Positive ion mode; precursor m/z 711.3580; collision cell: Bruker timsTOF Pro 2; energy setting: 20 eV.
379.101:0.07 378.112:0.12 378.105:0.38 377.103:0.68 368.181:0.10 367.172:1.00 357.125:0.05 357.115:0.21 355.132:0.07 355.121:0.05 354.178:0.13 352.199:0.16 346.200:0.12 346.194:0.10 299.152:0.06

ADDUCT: [2M+Na]+
FORMULA: C18H24N4O3
PRECURSOR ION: C36H48N8NaO6+
